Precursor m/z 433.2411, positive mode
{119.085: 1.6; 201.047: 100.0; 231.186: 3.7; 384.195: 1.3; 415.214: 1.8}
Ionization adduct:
[M+H]+
Candidate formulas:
C28H33ClN2 (+1.4 ppm), C15H34F2N6O4S (+1.8 ppm), C19H38F2O6S (-4.4 ppm); 54 CHNOPSFCl formulas within 5 ppm
What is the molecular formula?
C28H33ClN2
Identify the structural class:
Benzene and substituted derivatives / Diphenylmethanes
Which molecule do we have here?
Buclizine
Compound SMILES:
CC(C)(C)c1ccc(CN2CCN(C(c3ccccc3)c3ccc(Cl)cc3)CC2)cc1
MS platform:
Orbitrap ID-X
Which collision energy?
NCE 20
